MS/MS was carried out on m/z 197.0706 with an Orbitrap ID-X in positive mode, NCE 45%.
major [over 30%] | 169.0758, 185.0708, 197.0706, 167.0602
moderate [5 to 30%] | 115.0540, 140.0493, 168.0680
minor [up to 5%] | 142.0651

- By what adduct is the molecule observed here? [M+H]+
- Monoisotopic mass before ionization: 196.0637
- Annotated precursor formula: C12H9N2O+
- Assign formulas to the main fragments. 169.0758 C11H9N2+, 168.0680 C11H8N2+, 167.0602 C11H7N2+
- Note: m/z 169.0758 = C11H9N2+
- Determine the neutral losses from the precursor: CO (carbon monoxide) to 169.0758, CH2O (formaldehyde) to 167.0602
- Formula: C12H8N2O
- Unsaturation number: 10
- Class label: Harmala alkaloids
- NPClassifier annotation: Alkaloids; Tryptophan alkaloids; Carboline alkaloids
- What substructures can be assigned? aldehyde; benzene ring; pyridine; indole
- Which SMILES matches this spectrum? c1cnc(C=O)c2[nH]c3ccccc3c12
- Molecule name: 9H-pyrido[3,4-b]indole-1-carbaldehyde
- Primary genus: Picrasma
